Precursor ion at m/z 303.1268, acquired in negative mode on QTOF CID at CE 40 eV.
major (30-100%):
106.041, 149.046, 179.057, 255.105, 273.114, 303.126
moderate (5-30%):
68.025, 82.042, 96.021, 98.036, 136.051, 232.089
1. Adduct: [M-H]-
2. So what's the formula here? C15H17FN4O2
3. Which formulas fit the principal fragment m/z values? 273.114 C14H14FN4O-; 255.105 C14H12FN4-; 179.057 C7H7N4O2-; 149.046 C6H5N4O-; 136.051 C6H6N3O-; 106.041 C5H4N3-; 98.036 C3H4N3O-; 82.042 C3H4N3-
4. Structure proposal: c1c(F)ccc(CC)c1C(=O)NC1CCOC1c1ncn[nH]1
